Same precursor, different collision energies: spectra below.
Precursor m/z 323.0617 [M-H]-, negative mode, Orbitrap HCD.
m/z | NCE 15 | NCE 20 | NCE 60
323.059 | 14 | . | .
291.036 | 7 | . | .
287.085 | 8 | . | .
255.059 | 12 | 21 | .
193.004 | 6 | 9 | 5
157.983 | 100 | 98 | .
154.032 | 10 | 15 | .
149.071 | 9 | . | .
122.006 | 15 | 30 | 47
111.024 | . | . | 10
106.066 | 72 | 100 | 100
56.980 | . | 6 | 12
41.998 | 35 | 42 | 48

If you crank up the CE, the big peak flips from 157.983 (C6H5ClNS-) to 106.066 (C7H8N-).
{"fragments": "255.059 C14H11N2OS-, 157.983 C6H5ClNS-, 154.032 C7H8NOS-, 122.006 C6H4NS-, 106.066 C7H8N-, 41.998 CNO-", "formula": "C15H17ClN2O2S", "smiles": "COC(CNC(=O)Nc1ccccc1C)c1ccc(Cl)s1"}
